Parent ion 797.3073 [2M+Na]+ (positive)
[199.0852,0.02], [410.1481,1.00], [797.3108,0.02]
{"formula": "C23H21N3O3", "fragments": "410.1481 C23H21N3NaO3+", "rdbe": "15", "groups": "amide; lactam; benzene ring", "smiles": "O=C(CNC(=O)c1ccc2ccccc2c1)Nc1cccc(N2CCCC2=O)c1", "instrument": "Bruker timsTOF Pro 2", "collision_energy": "stepped 20/40/60 eV", "ccs": "271.5"}
